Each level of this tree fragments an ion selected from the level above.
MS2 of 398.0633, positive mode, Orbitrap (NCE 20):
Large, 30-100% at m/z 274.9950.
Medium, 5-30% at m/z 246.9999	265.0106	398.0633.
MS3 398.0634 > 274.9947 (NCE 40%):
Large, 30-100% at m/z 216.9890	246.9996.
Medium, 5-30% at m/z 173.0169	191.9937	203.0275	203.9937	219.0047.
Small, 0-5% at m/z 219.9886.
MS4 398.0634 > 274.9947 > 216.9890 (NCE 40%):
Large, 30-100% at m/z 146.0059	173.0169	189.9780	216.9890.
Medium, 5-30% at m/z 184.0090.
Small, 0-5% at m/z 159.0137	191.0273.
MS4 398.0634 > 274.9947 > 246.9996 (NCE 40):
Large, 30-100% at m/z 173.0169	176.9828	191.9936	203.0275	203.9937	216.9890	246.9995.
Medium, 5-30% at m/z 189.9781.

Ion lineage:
C19H16N3O3S2+ -(C7H9NO)-> C12H7N2O2S2+ -(C2H2O2)-> C10H5N2S2+
C19H16N3O3S2+ -(C7H9NO)-> C12H7N2O2S2+ -(CO)-> C11H7N2OS2+
1. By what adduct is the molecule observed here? [M+H]+
2. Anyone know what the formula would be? C19H15N3O3S2
3. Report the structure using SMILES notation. COc1ccccc1NC(=O)Cn1cnc2scc(-c3cccs3)c2c1=O
